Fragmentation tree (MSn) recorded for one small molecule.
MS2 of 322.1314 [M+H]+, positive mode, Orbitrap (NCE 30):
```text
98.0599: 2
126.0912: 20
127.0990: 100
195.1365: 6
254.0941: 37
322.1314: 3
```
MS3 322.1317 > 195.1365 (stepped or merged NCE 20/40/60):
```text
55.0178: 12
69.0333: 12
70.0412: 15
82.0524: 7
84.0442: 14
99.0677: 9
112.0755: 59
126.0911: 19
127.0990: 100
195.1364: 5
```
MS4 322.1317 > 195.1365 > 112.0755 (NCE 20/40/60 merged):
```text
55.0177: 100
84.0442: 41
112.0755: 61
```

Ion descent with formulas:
C16H21ClN3O2+ -(C6H4ClO)-> C10H17N3O+ -(C4H7N2)-> C6H10NO+
Molecular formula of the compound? C16H20ClN3O2
Which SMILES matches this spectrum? CC(C)(Oc1ccc(Cl)cc1)C(=O)NCCCn1ccnc1
Molecule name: 2-(4-chlorophenoxy)-N-[3-(1H-imidazol-1-yl)propyl]-2-methylpropanamide
